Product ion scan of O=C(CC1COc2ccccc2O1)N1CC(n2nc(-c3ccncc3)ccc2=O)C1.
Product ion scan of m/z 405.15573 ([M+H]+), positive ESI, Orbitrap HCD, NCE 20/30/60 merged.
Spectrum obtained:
-----
* 405.15579 <100%>
* 230.09245 <52%>
* 232.09676 <29%>
* 147.05532 <27%>
* 212.08211 <27%>
* 174.06630 <21%>
* 200.08215 <21%>
* 229.10835 <20%>
* 135.04397 <19%>
* 159.05529 <10%>
* 145.07601 <8%>
* 56.04926 <8%>
* 173.07095 <4%>
* 130.06573 <4%>
* 184.08722 <3%>
* 131.06047 <3%>
* 122.06002 <3%>
* 71.06010 <2%>
* 117.05708 <2%>
* 172.08764 <2%>
-----
